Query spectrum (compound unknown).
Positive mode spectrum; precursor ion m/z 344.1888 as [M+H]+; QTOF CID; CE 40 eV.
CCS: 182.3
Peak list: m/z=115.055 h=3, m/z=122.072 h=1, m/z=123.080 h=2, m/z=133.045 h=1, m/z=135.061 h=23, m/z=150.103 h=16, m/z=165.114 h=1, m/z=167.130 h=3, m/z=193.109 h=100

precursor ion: C18H23FN5O+
fragments: 193.109 C9H13N4O+; 135.061 C9H8F+
formula: C18H22FN5O
rdbe: 10
groups: urea, benzene ring, piperidine, aryl fluoride
smiles: C(=O)(NC1CCc2c(F)cccc21)N1CCC(c2nncn2C)CC1
